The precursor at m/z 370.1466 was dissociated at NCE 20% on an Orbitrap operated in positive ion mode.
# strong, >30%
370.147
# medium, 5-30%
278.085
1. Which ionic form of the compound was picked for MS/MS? [M+H]+
2. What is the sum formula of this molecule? C21H23NO3S
3. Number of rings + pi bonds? 11
4. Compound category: Phenylpropanoids and polyketides / Stilbenes
5. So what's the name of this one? Imrecoxib
6. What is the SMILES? CCCN1CC(c2ccc(S(C)(=O)=O)cc2)=C(c2ccc(C)cc2)C1=O
